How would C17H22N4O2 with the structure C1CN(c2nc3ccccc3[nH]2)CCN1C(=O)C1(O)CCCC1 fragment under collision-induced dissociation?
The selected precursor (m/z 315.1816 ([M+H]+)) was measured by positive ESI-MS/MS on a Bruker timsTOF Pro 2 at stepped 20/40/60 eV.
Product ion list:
{"peakList": [[85.065, 3], [95.050, 6], [119.061, 5], [134.072, 6], [160.088, 16], [203.130, 52], [297.172, 7], [315.184, 100]]}
CCS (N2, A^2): 175.1
